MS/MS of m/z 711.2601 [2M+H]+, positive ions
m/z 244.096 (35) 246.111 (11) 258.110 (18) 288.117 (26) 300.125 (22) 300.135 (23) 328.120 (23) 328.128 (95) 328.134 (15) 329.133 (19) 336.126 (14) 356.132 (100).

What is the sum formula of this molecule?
C15H16F3N5O2
Interpreted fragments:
258.110 C13H15F3NO+
Proposed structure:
FC(F)(F)c1cccc(C2CN(C(=O)Cn3cnnn3)C(C)CO2)c1
Which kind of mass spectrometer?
Bruker timsTOF Pro 2
Which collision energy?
40 eV
CCS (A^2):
256.3
